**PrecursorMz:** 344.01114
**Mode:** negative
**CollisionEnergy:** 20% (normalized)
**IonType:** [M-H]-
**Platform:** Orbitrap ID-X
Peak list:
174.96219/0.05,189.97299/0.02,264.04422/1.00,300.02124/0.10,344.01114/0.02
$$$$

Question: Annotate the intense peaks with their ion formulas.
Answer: 300.02124 C11H11ClN3O3S-, 264.04422 C11H10N3O3S-, 174.96219 C6H4ClO2S-
Question: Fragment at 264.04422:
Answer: C11H10N3O3S-
Question: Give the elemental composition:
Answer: C12H12ClN3O5S
Question: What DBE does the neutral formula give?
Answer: 8
Question: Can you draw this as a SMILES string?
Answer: COc1cc(NS(=O)(=O)c2ccc(C(=O)O)c(Cl)c2)nn1C
Question: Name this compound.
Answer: 2-chloro-4-[(5-methoxy-1-methyl-1H-pyrazol-3-yl)sulfamoyl]benzoic acid
